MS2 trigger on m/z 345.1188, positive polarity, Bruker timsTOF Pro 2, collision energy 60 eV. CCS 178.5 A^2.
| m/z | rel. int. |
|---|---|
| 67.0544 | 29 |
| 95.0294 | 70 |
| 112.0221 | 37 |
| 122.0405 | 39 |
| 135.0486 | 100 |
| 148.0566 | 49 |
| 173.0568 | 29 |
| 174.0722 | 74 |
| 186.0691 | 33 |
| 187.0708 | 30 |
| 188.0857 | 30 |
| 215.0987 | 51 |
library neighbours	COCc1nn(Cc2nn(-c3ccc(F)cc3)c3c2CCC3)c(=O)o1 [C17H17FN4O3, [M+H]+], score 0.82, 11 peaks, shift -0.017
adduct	[M+H]+
formula	C17H17FN4OS
smiles	Cc1nnc(CSCc2nn(-c3ccc(F)cc3)c3c2CCC3)o1
